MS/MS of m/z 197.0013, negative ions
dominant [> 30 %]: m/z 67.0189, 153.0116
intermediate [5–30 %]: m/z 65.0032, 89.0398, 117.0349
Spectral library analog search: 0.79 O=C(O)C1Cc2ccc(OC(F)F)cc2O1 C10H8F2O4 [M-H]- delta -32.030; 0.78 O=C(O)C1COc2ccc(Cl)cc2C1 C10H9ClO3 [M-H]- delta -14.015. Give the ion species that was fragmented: [M-H]-. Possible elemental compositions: C9H7ClO3 (+1.0 ppm), C7H9ClF2S (+2.1 ppm), C5H8FO5P (-3.8 ppm), C7H3FN2O4 (+4.5 ppm), C6H8ClFO4 (-4.7 ppm); 7 CHNOPSFCl formulas within 5 ppm. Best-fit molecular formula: C9H7ClO3. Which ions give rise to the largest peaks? 153.0116 C8H6ClO-; 117.0349 C8H5O-; 89.0398 C7H5-. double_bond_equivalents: 6. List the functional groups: carboxylic acid; benzene ring; aryl chloride. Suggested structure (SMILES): O=C(O)C1Cc2cc(Cl)ccc2O1. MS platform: Orbitrap ID-X. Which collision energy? NCE 60.
